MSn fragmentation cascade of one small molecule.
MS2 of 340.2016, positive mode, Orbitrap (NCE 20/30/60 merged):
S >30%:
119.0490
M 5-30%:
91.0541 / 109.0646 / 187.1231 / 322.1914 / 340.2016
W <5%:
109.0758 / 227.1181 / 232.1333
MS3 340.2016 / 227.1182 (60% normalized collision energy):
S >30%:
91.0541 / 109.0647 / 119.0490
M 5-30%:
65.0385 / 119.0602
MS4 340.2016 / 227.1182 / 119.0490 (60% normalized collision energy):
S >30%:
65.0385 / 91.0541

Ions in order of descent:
C20H26N3O2+, minus C6H11NO gives C14H15N2O+, minus C6H8N2 gives C8H7O+
Precursor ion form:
[M+H]+
What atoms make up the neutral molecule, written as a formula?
C20H25N3O2
Chemical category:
Benzene and substituted derivatives / Anilides
What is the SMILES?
Cc1ccc(C(=O)NCCCCCC(=O)Nc2ccccc2N)cc1
